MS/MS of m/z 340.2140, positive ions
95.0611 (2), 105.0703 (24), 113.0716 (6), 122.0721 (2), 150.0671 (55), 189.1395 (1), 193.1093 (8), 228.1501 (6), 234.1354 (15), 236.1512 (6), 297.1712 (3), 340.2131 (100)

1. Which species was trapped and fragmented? [M+H]+
2. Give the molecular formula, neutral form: C19H25N5O
3. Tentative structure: Cc1ccccc1CN1CCN(C(=O)c2cnc(N(C)C)cn2)CC1
4. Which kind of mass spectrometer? Bruker timsTOF Pro 2
5. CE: 20 eV
6. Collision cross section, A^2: 189.4
